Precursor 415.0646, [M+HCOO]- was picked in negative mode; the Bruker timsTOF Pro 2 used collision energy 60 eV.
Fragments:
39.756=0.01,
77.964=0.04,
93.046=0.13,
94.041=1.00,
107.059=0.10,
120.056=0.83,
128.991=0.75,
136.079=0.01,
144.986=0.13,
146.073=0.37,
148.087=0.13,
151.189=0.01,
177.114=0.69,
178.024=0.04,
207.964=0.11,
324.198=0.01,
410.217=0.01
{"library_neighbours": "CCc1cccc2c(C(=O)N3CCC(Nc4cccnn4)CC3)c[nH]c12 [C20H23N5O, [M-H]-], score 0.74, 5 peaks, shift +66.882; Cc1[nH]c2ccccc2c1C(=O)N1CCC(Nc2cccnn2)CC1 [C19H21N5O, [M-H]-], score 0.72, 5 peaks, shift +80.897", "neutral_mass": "370.0667", "formula": "C15H16ClFN4O2S", "smiles": "O=S(=O)(c1ccc(F)cc1Cl)N1CCC(Nc2cccnn2)CC1"}
